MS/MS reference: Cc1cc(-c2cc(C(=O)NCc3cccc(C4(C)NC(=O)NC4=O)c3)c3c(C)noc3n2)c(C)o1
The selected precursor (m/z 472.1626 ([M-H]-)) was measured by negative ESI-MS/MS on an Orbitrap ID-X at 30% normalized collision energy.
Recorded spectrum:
> 30 %:
429.1567,270.0878,158.0606,186.0554,244.0721,41.9981,227.0820
5–30 %:
472.1623,201.0664,412.1314,173.0715
